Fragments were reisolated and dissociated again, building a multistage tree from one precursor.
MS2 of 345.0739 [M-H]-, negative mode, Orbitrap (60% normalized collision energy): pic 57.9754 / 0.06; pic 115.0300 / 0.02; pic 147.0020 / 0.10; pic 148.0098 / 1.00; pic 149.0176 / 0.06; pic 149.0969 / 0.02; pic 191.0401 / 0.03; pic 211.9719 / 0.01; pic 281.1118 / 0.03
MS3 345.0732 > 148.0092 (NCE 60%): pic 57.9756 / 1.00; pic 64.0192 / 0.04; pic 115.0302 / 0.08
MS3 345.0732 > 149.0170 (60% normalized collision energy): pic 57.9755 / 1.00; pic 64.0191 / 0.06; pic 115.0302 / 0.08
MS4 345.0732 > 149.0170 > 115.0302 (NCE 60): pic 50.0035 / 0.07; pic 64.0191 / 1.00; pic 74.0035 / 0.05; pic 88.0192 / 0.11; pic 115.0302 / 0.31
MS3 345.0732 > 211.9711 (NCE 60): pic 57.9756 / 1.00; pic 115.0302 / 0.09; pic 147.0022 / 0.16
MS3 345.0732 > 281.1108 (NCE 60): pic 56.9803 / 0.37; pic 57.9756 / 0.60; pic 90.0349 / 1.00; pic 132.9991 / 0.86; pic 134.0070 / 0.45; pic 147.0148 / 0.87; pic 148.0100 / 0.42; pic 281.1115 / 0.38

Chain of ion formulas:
C17H17N2O2S2- -(C10H13O2S)-> C7H4N2S-
C17H17N2O2S2- -(C10H12O2S)-> C7H5N2S- -(H2S)-> C7H3N2-
C17H17N2O2S2- -(C10H13)-> C7H4N2O2S2-
Question: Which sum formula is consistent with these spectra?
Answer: C17H18N2O2S2
Question: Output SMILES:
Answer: Cc1cc(C)c(C)c(S(=O)(=O)Nc2ccc3ncsc3c2)c1C
